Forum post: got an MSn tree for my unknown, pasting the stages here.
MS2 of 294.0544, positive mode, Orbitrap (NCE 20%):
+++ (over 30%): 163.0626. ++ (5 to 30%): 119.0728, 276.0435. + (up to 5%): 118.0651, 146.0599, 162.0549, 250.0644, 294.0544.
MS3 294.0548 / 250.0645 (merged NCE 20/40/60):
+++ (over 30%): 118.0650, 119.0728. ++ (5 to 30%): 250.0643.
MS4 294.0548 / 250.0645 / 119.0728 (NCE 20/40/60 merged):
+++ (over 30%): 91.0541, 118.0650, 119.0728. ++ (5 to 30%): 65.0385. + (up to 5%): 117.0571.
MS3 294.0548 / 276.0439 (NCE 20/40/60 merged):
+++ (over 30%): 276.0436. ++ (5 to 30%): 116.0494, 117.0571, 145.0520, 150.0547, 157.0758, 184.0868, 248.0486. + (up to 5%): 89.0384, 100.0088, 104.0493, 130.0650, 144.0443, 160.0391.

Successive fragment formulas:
C12H12N3O4S+, minus CO2 gives C11H12N3O2S+, minus C3H3N2O2S gives C8H9N+
C12H12N3O4S+, minus H2O gives C12H10N3O3S+
Determine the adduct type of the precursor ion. [M+H]+
Formula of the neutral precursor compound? C12H11N3O4S
Report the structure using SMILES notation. O=C(O)c1ccc2c(c1)CCN2S(=O)(=O)c1cnc[nH]1
